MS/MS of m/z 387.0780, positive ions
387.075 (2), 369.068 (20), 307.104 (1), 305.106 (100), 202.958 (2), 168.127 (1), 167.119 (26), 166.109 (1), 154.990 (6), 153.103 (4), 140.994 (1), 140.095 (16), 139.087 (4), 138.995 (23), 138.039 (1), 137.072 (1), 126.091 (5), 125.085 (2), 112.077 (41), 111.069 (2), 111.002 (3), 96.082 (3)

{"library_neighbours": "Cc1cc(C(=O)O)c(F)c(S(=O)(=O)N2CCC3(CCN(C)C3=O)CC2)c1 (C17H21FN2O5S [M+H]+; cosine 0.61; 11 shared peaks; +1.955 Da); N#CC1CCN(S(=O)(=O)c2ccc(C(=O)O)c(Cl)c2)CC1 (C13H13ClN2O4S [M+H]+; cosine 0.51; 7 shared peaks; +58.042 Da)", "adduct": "[M+H]+", "neutral_mass": "386.0703", "formula": "C16H19ClN2O5S", "fragments": "167.119 C9H15N2O+; 138.995 C7H4ClO+; 112.077 C6H10NO+", "groups": "carboxylic acid, lactam, sulfonamide, benzene ring, piperidine, aryl chloride", "smiles": "CN1CCC2(CCN(S(=O)(=O)c3ccc(C(=O)O)c(Cl)c3)CC2)C1=O", "instrument": "Bruker timsTOF Pro 2", "collision_energy": "40 eV", "ccs": "186.1"}
